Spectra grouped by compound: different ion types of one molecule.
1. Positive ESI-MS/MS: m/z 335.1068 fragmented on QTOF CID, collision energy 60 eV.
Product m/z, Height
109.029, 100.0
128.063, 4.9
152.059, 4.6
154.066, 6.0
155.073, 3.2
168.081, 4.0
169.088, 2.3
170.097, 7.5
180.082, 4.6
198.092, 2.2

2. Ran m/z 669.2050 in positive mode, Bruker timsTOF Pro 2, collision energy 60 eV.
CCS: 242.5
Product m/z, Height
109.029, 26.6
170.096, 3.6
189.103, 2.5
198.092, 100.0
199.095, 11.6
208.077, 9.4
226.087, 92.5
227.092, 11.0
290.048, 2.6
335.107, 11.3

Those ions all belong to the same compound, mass 334.0995 from 335.1068 as [M+H]+, 334.0989 from 669.2050 as [2M+H]+.
{"formula": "C16H18N2O4S", "fragments": "from the [2M+H]+ precursor, 226.087 C14H12NO2+; 208.077 C14H10NO+; 198.092 C13H12NO+; 170.096 C12H12N+; 109.029 C6H5O2+", "smiles": "CCNS(=O)(=O)c1ccc2c(c1)N(C(=O)c1ccoc1C)CC2"}
